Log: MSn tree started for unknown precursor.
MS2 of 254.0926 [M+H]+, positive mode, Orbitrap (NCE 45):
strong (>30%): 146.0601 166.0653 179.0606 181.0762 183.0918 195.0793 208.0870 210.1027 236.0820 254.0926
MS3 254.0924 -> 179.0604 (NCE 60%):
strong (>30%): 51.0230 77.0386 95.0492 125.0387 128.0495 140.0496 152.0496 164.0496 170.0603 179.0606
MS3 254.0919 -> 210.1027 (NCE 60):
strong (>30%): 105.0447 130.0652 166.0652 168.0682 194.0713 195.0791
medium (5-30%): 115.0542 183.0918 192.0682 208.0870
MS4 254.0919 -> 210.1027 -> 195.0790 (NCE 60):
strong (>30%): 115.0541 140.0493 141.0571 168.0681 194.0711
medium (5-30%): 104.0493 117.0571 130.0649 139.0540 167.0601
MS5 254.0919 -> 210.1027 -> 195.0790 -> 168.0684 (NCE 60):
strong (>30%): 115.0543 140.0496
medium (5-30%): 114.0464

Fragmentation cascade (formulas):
C14H12N3O2+ -(C2H5NO2)-> C12H7N2+
C14H12N3O2+ -(CO2)-> C13H12N3+ -(CH3)-> C12H9N3+ -(CHN)-> C11H8N2+
1. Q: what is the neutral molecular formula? C14H11N3O2
2. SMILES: Cn1nc(C(=O)O)c2c(-c3ccccc3)ccnc21
